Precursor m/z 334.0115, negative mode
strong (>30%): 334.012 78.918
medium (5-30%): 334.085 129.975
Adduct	[M-H]-
Formula	C12H18BrNO3S
Diagnostic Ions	78.918 = bromide
Rdbe	4
Groups	sulfonamide; benzene ring; aryl bromide
Smiles	CCCCNS(=O)(=O)c1ccc(Br)c(OCC)c1
Name	4-bromo-N-butyl-3-ethoxybenzenesulfonamide
Instrument	Orbitrap ID-X
Collision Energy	NCE 20
